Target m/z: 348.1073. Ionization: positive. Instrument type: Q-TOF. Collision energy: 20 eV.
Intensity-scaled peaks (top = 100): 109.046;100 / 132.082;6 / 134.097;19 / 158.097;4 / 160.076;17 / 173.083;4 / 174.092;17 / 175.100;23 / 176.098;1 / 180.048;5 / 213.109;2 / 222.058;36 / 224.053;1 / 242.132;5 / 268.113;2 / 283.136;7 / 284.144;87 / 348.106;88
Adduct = [M+H]+
Formula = C18H18FNO3S
Smiles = O=C(CS(=O)(=O)Cc1cccc(F)c1)N1CCc2ccccc2C1
Name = 2-[(3-fluorophenyl)methanesulfonyl]-1-(1,2,3,4-tetrahydroisoquinolin-2-yl)ethan-1-one
